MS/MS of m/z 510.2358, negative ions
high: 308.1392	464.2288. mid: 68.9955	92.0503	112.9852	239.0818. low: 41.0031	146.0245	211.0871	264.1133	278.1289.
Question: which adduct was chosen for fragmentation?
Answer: [M+HCOO]-
Question: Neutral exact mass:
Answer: 465.2376
Question: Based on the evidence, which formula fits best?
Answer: C25H31N5O4
Question: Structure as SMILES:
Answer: O=C(NCCN1CCOCC1)Nc1ccc(C(=O)C=Cc2cccc(N3CCOCC3)n2)cc1
Question: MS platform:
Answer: Orbitrap ID-X, MSn scans merged into one pseudo-MS2
Question: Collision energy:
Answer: NCE 15/20/40/60 merged
